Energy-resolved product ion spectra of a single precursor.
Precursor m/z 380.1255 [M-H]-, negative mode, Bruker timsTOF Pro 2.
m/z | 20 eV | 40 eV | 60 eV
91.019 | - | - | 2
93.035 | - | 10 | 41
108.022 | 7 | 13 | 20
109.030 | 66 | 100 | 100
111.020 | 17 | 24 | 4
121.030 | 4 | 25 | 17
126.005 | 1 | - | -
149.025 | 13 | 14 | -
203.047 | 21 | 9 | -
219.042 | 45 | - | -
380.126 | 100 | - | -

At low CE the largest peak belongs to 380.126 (C20H18N3O5-); by high CE, 109.030 (C6H5O2-) is largest.
Question: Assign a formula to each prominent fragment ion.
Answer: 149.025 C8H5O3-; 121.030 C7H5O2-; 109.030 C6H5O2-; 108.022 C4H2N3O-; 93.035 C6H5O-
Question: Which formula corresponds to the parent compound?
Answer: C20H19N3O5
Question: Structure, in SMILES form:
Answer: CC(C)Oc1ccc(-c2nonc2NC(=O)C2COc3ccccc3O2)cc1
